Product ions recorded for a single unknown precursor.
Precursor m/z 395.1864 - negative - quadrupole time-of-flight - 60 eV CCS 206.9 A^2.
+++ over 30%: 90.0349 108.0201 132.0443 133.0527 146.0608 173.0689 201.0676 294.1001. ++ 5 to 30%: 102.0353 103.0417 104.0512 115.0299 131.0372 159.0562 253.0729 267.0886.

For [M-H]- the neutral molecule weighs 395.1864 + 1.0073 = 396.1937.
For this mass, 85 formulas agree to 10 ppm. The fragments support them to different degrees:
C19H29ClN4O3 +2.2 ppm, 94%
C18H29N4O4P +2.6 ppm, 94%
C20H24N6O3 +6.8 ppm, 100%
Most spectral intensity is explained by C20H24N6O3; it sits at +6.8 ppm with RDBE 12.
Here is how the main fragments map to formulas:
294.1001 C15H12N5O2-, loss of C5H11NO
267.0886 C14H11N4O2-, loss of C6H12N2O
201.0676 C11H9N2O2-, loss of C9H14N4O
133.0527 C6H5N4-, loss of C14H18N2O3
131.0372 C6H3N4-, loss of C14H20N2O3
115.0299 C7H3N2-, loss of C13H20N4O3
108.0201 C4H2N3O-, loss of C16H21N3O2
Fragment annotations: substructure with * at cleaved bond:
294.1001 *Cn1cc(NC(=O)c2cc(C3CC3)nc3onc(C)c23)cn1
201.0676 *C(=O)c1cc(C2CC2)nc2onc(C)c12
108.0201 *C(=O)Nc1cnn(*)c1
Result: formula C20H24N6O3, SMILES Cc1noc2nc(C3CC3)cc(C(=O)Nc3cnn(CCN4CCOCC4)c3)c12
